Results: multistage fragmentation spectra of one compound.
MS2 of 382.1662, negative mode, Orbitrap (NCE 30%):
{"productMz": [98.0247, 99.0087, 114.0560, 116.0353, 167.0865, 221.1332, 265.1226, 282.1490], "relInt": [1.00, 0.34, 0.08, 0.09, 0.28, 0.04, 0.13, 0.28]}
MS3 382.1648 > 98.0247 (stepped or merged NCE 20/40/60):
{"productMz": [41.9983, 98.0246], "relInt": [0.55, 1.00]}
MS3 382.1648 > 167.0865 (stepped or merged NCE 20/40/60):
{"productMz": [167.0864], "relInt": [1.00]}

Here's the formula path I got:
C22H24NO5- -(C18H20O3)-> C4H4NO2-
C22H24NO5- -(C9H13NO5)-> C13H11-
1. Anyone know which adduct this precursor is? [M-H]-
2. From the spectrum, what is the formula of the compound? C22H25NO5
3. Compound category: Benzene and substituted derivatives / Biphenyls and derivatives
4. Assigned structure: CC(CC(Cc1ccc(-c2ccccc2)cc1)NC(=O)CCC(=O)O)C(=O)O
5. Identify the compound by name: Sacubitrilat
